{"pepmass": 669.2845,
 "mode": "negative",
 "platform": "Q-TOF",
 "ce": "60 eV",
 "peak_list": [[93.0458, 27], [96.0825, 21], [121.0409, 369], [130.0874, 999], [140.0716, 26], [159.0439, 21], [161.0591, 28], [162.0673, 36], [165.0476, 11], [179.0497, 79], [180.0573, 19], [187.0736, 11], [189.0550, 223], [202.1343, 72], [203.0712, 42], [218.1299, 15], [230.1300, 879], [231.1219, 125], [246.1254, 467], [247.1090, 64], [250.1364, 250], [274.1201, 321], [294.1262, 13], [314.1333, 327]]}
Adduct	[2M-H]-
Neutral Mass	335.1457
Formula	C14H20F3N3O3
Rdbe	5
Smiles	CC(C)CC(NC(=O)CC(c1nccn1C)C(F)(F)F)C(=O)O
